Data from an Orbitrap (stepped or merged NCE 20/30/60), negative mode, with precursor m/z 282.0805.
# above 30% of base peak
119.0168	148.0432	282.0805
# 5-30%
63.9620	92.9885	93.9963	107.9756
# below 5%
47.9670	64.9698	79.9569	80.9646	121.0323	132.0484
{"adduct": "[M-H]-", "precursor_ion": "C13H16NO4S-", "fragments": "148.0432 C5H10NO2S-; 119.0168 C4H7O2S-; 92.9885 CH3NO2S-", "formula": "C13H17NO4S", "groups": "carboxylic acid, sulfonamide, benzene ring", "smiles": "O=C(O)c1ccc(CN(C)S(=O)(=O)CC2CC2)cc1"}
